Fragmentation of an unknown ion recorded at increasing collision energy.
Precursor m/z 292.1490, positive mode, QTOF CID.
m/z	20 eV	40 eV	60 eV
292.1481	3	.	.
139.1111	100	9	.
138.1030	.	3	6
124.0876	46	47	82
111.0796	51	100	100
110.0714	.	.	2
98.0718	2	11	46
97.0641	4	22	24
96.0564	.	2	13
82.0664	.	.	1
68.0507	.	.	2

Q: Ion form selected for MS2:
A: [M+H]+
Q: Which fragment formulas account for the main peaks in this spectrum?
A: 124.0876 C6H10N3+; 98.0718 C4H8N3+; 96.0564 C4H6N3+
Q: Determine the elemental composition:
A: C15H21N3OS
Q: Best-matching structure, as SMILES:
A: c1(CS(=O)c2cc(C)ccc2C)nnc(C)n1CCC
Q: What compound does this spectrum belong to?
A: 3-[(2,5-dimethylbenzenesulfinyl)methyl]-5-methyl-4-propyl-4H-1,2,4-triazole
